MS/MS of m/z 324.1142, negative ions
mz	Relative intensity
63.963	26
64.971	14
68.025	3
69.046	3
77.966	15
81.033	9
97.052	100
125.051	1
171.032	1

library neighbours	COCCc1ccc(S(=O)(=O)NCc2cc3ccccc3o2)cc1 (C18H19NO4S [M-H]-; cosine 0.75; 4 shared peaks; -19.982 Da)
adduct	[M-H]-
neutral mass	325.1209
candidate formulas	C13H16F5N3O (+0.4 ppm), C13H19N5O3S (+1.9 ppm), C12H24ClN3O3S (-3.7 ppm), C16H15F4N3 (+3.9 ppm), C9H18F2N7O2P (-4.0 ppm); 47 CHNOPSFCl formulas within 10 ppm
formula	C13H19N5O3S
fragments	97.052 C3H5N4-; 81.033 C5H5O-; 77.966 NO2S-; 68.025 C2H2N3-; 64.971 HO2S-; 63.963 O2S-
smiles	CCn1cnnc1CNS(=O)(=O)N1CCCC1c1ccco1
instrument	Bruker timsTOF Pro 2
collision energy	60 eV
ccs	174.8
